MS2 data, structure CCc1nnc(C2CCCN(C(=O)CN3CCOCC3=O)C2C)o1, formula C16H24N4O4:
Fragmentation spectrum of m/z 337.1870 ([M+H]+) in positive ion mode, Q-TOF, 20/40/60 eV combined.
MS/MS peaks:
high (over 30%): 196.146 [C10H18N3O+]; 142.051 [C6H8NO3+]; 114.056 [C5H8NO2+]; 153.103 [C8H13N2O+]; 86.061 [C4H8NO+]
low (up to 5%): 337.190
CCS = 173.3
